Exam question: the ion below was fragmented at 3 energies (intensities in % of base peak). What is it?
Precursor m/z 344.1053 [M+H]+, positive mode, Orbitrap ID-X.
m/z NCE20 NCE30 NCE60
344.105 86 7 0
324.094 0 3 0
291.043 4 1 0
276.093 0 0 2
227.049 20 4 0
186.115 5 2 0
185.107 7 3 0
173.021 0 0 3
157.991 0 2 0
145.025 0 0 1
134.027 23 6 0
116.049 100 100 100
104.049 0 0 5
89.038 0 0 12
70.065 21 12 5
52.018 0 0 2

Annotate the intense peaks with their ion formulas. 227.049 C9H11N2O3S+; 134.027 C4H8NO2S+; 116.049 C8H6N+; 89.038 C7H5+; 70.065 C4H8N+. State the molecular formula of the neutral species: C17H17N3O3S. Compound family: Organoheterocyclic compounds > Pyridines and derivatives > Pyridinesulfonamides. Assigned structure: N#Cc1cccc(Cn2cc(S(=O)(=O)N3CCCC3)ccc2=O)c1. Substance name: 3-{[2-OXO-5-(PYRROLIDINE-1-SULFONYL)-1,2-DIHYDROPYRIDIN-1-YL]METHYL}BENZONITRILE.
